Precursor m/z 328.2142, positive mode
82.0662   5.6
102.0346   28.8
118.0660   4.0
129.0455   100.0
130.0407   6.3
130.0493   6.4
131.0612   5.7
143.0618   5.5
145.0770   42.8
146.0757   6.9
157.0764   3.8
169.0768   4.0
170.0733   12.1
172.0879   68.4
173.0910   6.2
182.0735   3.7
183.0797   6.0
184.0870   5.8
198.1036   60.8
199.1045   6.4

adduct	[M+H]+
formula	C18H25N5O
smiles	CCC(C)NC(=O)CN1CCN(c2cnc3ccccc3n2)CC1
instrument	Bruker timsTOF Pro 2
collision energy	60 eV
ccs	187.9
